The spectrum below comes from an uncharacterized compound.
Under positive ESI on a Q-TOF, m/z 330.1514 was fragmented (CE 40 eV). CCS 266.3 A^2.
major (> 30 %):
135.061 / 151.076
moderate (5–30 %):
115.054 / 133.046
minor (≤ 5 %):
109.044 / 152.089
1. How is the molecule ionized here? [M+H]+
2. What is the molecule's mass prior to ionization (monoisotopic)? 329.1427
3. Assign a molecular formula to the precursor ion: C19H21FNO3+
4. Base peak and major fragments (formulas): 135.061 C9H8F+; 133.046 C9H6F+; 115.054 C9H7+
5. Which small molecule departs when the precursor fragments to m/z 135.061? C10H13NO3
6. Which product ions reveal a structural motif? 109.044 = fluorobenzyl
7. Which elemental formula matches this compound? C19H20FNO3
8. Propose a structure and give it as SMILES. COc1ccc(CC(=O)NC2CCc3cc(F)ccc32)cc1OC
